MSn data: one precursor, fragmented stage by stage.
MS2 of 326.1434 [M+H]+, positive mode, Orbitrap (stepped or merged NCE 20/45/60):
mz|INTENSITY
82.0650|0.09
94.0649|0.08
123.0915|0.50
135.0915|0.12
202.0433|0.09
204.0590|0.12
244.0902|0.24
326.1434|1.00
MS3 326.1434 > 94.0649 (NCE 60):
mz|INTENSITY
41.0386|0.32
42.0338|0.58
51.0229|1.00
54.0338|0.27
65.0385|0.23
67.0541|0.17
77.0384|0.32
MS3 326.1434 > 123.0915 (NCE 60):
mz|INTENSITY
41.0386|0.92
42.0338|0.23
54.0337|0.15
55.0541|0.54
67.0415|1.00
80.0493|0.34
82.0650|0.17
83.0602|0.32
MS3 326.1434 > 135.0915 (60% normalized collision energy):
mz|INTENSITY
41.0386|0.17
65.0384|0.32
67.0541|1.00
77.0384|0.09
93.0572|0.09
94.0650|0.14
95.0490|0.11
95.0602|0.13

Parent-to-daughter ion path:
C17H20N5S+ -(C11H12N4S)-> C6H8N+
C17H20N5S+ -(C10H9N3S)-> C7H11N2+
C17H20N5S+ -(C9H9N3S)-> C8H11N2+
Q: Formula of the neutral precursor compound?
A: C17H19N5S
Q: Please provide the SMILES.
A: Cc1nccn1CC1CN(c2ncnc3sc4c(c23)CCC4)C1
